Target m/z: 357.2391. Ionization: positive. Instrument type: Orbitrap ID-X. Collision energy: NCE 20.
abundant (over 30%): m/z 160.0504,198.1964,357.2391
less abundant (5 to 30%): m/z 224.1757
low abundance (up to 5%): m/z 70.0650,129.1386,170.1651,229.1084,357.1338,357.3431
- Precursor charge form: [M+H]+
- Molecular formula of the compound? C19H28N6O
- Propose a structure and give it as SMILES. CC(C)N1CCN(C2CCN(C(=O)Nc3cnn4ccccc34)C2)CC1
